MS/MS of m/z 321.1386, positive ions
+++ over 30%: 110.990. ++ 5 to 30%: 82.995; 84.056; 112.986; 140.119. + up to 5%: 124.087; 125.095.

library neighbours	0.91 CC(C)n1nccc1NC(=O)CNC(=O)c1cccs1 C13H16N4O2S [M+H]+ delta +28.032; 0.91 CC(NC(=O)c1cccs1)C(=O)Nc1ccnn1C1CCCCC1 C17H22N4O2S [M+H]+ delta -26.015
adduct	[M+H]+
formula	C15H20N4O2S
groups	amide; thiophene; pyrazole
smiles	CC(NC(=O)c1cccs1)C(=O)Nc1cc(C(C)(C)C)n[nH]1
instrument	Bruker timsTOF Pro 2
collision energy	60 eV
ccs	182.7
